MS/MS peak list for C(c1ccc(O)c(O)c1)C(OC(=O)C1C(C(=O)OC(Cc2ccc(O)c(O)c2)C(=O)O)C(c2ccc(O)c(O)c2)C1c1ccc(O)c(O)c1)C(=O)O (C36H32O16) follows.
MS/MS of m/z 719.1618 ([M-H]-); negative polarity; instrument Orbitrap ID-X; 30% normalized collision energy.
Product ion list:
productMz: 161.024; height: 100; ion: C9H5O3- / productMz: 197.045; height: 26; ion: C9H9O5- / productMz: 359.075; height: 16 / productMz: 179.035; height: 9; ion: C9H7O4- / productMz: 341.064; height: 6 / productMz: 135.045; height: 5; ion: C8H7O2-.
